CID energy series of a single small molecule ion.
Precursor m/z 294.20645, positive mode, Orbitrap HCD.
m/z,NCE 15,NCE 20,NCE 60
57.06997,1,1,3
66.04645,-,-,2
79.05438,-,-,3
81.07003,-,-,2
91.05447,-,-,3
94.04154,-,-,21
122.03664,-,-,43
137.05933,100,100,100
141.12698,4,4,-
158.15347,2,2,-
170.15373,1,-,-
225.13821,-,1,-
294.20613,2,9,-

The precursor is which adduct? [M+H]+. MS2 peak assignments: 137.05933 C8H9O2+, 122.03664 C7H6O2+, 94.04154 C6H6O+. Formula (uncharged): C17H27NO3. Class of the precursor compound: Benzenoids > Phenols > Methoxyphenols. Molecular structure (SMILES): CCCCCCCCC(=O)NCc1ccc(O)c(OC)c1. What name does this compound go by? Nonivamide.
